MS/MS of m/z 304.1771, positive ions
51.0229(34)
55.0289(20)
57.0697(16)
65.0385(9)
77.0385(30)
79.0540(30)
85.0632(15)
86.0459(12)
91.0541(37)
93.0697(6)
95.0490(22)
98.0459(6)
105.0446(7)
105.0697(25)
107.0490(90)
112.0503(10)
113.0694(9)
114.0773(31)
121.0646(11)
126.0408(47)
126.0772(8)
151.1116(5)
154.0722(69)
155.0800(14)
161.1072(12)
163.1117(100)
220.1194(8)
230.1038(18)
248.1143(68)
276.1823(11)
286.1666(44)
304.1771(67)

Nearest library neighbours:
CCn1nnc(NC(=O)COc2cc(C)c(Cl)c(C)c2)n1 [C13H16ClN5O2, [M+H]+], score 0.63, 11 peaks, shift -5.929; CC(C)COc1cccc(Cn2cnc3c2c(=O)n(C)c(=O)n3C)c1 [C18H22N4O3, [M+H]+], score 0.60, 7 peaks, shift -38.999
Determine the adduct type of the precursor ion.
[M+H]+
Formulas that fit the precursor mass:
C7H23ClFN9O (0.0 ppm), C15H21N5O2 (+1.0 ppm), C10H24F3N5S (-2.1 ppm), C10H22ClN9 (+3.8 ppm), C13H26N3O3P (-4.5 ppm); 8 CHNOPSFCl formulas within 5 ppm
What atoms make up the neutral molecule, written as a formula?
C15H21N5O2
Assigned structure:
CCC(C)c1ccc(OCC(=O)Nc2nnn(CC)n2)cc1
Compound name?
2-[4-(butan-2-yl)phenoxy]-N-(2-ethyl-2H-tetrazol-5-yl)acetamide
MS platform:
Orbitrap ID-X, MSn scans merged into one pseudo-MS2
Energy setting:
merged NCE 20/30/40/60
